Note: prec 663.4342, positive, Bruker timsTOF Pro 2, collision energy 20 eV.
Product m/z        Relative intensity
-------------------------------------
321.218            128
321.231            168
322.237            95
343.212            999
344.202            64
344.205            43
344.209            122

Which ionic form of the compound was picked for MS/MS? [2M+Na]+
Monoisotopic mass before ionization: 320.2212
Proposed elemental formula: C17H28N4O2
